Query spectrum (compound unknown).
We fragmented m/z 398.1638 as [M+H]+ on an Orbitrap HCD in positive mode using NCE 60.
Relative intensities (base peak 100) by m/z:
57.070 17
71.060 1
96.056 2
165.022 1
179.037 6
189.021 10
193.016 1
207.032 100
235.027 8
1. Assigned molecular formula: C22H24ClN3O2
2. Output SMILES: Cc1cccc(NC(=O)CCc2nc3cc(Cl)ccc3n(CC(C)C)c2=O)c1
